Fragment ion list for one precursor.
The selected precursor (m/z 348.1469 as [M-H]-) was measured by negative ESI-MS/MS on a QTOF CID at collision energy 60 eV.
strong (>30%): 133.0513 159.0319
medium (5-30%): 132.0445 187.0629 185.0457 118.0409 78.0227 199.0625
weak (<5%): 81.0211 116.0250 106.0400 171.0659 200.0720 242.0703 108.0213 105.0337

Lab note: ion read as [M-H]-, so M = 348.1469 + 1.0073 = 349.1542 Da.
Accurate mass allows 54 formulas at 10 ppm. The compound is C19H19N5O2 (+0.9 ppm, 13 rings plus double bonds).
Working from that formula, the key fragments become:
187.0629 C9H7N4O-, loss of C10H11NO
185.0457 C9H5N4O-, loss of C10H13NO
159.0319 C7H3N4O-, loss of C12H15NO
133.0513 C6H5N4-, loss of C13H13NO2
132.0445 C8H6NO-, loss of C11H12N4O
The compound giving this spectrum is 1-[(4-methylphenyl)methyl]-5-oxo-N-{[1,2,4]triazolo[1,5-a]pyridin-6-yl}pyrrolidine-2-carboxamide, C19H19N5O2, SMILES Cc1ccc(CN2C(=O)CCC2C(=O)Nc2ccc3ncnn3c2)cc1.
